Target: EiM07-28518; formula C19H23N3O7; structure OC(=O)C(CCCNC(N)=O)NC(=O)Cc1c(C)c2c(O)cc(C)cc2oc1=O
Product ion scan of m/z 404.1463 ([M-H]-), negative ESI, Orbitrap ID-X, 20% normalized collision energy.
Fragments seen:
229.0489	51	C13H9O4-
317.1479	31	C17H21N2O4-
343.1275	71	C18H19N2O5-
361.1378	66	C18H21N2O6-
387.1173	100	C19H19N2O7-
404.1440	97	C19H22N3O7-
